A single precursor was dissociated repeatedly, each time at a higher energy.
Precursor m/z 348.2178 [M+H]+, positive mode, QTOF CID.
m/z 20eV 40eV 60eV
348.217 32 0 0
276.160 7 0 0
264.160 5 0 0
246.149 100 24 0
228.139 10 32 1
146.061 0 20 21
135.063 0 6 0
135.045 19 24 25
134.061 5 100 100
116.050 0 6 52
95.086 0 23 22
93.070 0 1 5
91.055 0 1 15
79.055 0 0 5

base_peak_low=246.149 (C15H20NO2+); base_peak_high=134.061 (C8H8NO+)
Fragments: 246.149 C15H20NO2+, 228.139 C15H18NO+, 146.061 C9H8NO+, 135.045 C8H7O2+, 134.061 C8H8NO+, 116.050 C8H6N+, 95.086 C7H11+, 91.055 C7H7+
Formula: C20H29NO4
Smiles: O=C(NCC1CCCC(O)C1)c1ccccc1COC1CCOCC1
